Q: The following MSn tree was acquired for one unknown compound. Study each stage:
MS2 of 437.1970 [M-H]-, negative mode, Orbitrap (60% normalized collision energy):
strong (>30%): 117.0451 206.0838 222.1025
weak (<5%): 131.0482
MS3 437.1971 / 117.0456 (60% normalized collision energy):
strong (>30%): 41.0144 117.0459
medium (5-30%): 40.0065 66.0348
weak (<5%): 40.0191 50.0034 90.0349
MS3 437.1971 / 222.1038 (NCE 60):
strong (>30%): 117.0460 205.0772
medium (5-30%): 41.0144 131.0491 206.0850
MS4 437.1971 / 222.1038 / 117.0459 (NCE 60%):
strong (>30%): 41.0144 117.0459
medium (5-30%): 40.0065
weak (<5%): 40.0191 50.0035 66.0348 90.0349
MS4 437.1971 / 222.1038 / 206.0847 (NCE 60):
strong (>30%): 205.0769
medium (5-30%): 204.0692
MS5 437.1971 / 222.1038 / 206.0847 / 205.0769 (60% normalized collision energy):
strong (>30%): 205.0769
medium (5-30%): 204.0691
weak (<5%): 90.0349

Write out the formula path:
C27H25N4O2-, minus C20H20N2O2 gives C7H5N2-
C27H25N4O2-, minus C13H13NO2 gives C14H12N3-, minus C7H7N gives C7H5N2-
C27H25N4O2-, minus C13H13NO2 gives C14H12N3-, minus H2N gives C14H10N2-, minus H gives C14H9N2-
formula	C27H26N4O2
smiles	COCCn1cc(CC(=O)NC(c2ccccc2)c2nc3ccccc3[nH]2)c2ccccc21
